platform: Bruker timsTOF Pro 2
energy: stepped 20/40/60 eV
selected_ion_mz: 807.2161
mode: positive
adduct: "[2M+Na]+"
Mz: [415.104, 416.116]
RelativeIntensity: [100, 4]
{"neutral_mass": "392.1148", "formula": "C20H16F4N2O2", "precursor_ion": "C40H32F8N4NaO4+"}
